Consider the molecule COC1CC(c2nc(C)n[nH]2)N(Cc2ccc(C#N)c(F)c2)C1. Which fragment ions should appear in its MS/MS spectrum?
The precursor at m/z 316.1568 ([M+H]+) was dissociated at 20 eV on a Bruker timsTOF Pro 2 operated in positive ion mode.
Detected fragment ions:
ProductMz  Rel. Int.  Annotation
316.157    1.000      C16H19FN5O+
284.131    0.177      C15H15FN5+
233.109    0.840      C13H14FN2O+
207.094    0.064      C11H12FN2O+
201.083    0.129      C12H10FN2+
84.056     0.047      C3H6N3+
CCS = 175.3
